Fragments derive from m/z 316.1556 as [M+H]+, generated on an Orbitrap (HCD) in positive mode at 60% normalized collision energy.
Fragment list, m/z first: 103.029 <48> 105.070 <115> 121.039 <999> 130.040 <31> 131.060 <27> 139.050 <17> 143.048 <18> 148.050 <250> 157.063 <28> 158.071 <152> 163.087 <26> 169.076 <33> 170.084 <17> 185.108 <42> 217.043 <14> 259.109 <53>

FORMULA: C19H17N5
SMILES: N#Cc1ccnc(N2CC(n3c(C4CC4)nc4ccccc43)C2)c1
